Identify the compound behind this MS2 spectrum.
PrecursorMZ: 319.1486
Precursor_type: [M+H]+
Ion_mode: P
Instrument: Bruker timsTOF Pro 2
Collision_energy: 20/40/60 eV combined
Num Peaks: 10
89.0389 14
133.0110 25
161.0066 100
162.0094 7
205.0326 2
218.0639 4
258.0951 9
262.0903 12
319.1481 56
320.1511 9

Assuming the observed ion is [M+H]+, M is 319.1486 - 1.0073 = 318.1413 Da.
Accurate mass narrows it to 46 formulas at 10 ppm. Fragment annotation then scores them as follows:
C9H24ClFN6OS +2.6 ppm, 70%
C8H24FN6O2PS +3.2 ppm, 70%
C11H21F3N2O5 +3.4 ppm, 88%
C17H22N2O2S +3.5 ppm, 91%
C12H23ClN6S +6.2 ppm, 76%
Since C17H22N2O2S explains more fragment intensity than any rival, it was chosen (+3.5 ppm, RDBE 8).
Fragment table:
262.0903 C14H16NO2S+, loss of C3H7N
258.0951 C15H16NOS+, loss of C2H7NO
218.0639 C12H12NOS+, loss of C5H11NO
161.0066 C9H5OS+, loss of C8H18N2O
133.0110 C8H5S+, loss of C9H18N2O2
Rough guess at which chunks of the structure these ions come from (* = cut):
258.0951 *C(C)CN(CC(*)C)C(=O)c1csc2ccccc12
161.0066 *C(=O)c1csc2ccccc12
133.0110 *c1csc2ccccc12
Compound: C1C(C)N(CCO)C(C)CN1C(=O)c1csc2ccccc12; Formula: C17H22N2O2S
